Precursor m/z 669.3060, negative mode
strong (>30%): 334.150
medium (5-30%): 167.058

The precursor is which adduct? [2M-H]-. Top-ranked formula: C13H20F3N5O2. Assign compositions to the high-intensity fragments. 334.150 C13H19F3N5O2-, 167.058 C6H7N4O2-. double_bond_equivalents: 5. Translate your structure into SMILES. COCc1nnc(CNC(=O)N2CCCC(C(F)(F)F)C2C)[nH]1. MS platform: Bruker timsTOF Pro 2. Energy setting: 20 eV. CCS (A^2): 259.3.
